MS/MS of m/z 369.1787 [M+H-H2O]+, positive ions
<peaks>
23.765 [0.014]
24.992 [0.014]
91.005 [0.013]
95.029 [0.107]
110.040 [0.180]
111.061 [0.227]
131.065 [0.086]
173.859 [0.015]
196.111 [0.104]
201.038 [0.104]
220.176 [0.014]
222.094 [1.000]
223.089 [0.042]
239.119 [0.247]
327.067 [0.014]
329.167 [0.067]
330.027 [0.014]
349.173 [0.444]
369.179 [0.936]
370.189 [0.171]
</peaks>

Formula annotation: C19H25F3N2O3. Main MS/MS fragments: 349.173 C19H23F2N2O2+; 239.119 C12H16FN2O2+; 222.094 C12H13FNO2+; 111.061 C7H8F+; 110.040 C6H5FN+. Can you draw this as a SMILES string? CC(C)(C)C(=O)Nc1ccc(F)c(C(=O)NCC2(O)CCC(F)(F)CC2)c1. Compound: N-[(4,4-difluoro-1-hydroxycyclohexyl)methyl]-5-(2,2-dimethylpropanamido)-2-fluorobenzamide. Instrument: Bruker timsTOF Pro 2. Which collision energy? stepped 20/40/60 eV. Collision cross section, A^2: 190.9.
